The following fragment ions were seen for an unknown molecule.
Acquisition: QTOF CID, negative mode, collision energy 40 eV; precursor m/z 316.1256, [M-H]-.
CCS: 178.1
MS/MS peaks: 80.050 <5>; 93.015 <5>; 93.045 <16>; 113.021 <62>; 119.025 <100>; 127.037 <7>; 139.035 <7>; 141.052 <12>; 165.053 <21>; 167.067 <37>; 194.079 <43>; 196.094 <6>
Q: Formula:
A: C17H17F2N3O
Q: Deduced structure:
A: O=C(Nc1cccnc1)N1CCC(c2ccc(F)c(F)c2)CC1
